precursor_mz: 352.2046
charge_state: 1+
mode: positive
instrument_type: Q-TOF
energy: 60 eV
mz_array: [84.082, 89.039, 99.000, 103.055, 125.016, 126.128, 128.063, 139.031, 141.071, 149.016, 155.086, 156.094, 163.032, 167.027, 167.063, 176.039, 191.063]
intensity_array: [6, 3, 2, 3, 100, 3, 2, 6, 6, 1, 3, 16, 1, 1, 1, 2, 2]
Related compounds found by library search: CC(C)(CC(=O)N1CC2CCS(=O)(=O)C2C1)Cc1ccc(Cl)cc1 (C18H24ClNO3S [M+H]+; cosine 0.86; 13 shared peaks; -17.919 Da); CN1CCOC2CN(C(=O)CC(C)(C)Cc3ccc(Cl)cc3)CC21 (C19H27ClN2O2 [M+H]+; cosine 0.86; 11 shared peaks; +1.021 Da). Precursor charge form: [M+H]+. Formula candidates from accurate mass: C20H30ClNO2 (+2.3 ppm), C16H34NO3PS (-6.8 ppm), C17H34ClNO2S (-7.3 ppm), C21H25N3O2 (+7.5 ppm), C16H26ClN7 (+10.0 ppm); 34 CHNOPSFCl formulas within 10 ppm. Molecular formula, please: C20H30ClNO2. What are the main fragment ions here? 156.094 C12H12+, 125.016 C7H6Cl+, 89.039 C7H5+, 84.082 C5H10N+. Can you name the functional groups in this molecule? amide; alcohol; benzene ring; piperidine; aryl chloride. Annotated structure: C1CC(O)(CCC)CCN1C(=O)CC(C)(C)Cc1ccc(Cl)cc1.
